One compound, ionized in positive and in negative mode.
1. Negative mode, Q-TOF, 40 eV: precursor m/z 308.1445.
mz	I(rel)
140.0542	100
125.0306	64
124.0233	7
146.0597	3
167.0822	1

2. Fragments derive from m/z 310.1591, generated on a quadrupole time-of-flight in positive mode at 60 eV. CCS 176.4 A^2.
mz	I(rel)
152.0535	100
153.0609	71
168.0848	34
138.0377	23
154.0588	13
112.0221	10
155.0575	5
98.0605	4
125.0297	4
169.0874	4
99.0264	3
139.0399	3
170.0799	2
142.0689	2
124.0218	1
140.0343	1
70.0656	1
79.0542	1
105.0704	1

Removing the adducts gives 309.1518 from 308.1445 as [M-H]-; 309.1518 from 310.1591 as [M+H]+.
formula	C15H23N3O2S
fragments	from the [M-H]- precursor, 140.0542 C7H10NS-; 125.0306 C6H7NS-; 124.0233 C6H6NS-
smiles	CC(NC(=O)C1CCCC(=O)N1)c1nc(C(C)(C)C)cs1
